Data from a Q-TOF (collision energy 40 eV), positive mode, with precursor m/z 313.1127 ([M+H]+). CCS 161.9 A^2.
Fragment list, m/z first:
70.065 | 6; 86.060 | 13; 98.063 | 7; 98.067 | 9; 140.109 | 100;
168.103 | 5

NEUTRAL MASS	312.1041
PRECURSOR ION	C15H19ClFN2O2+
FRAGMENTS	168.103 C9H14NO2+; 86.060 C4H8NO+; 70.065 C4H8N+
DIAGNOSTIC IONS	70.065 = pyrrolinium (proline/pyrrolidine immonium)
FORMULA	C15H18ClFN2O2
RDBE	7
GROUPS	amide; lactam; benzene ring; aryl fluoride; aryl chloride
SMILES	CC(C)C(C(=O)Nc1ccc(F)cc1Cl)N1CCCC1=O
